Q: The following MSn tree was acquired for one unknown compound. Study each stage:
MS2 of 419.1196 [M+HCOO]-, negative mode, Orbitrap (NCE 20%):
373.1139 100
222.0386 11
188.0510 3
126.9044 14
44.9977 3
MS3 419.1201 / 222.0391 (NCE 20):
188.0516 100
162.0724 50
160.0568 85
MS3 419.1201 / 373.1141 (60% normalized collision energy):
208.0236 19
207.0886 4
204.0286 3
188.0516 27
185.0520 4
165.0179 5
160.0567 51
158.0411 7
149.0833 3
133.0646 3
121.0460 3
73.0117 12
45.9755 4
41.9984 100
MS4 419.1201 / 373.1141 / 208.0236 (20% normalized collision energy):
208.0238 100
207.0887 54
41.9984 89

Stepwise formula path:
C19H20FN4O4S-, minus C8H11N3O3 gives C11H9FNOS-
C19H20FN4O4S-, minus CH2O2 gives C18H18FN4O2S-, minus C8H11N3O gives C10H7FNOS-
Question: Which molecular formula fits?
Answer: C18H19FN4O2S
Question: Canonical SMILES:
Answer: CCc1nn(C)cc1NC(=O)Cn1c(-c2ccc(F)cc2)c(C)sc1=O
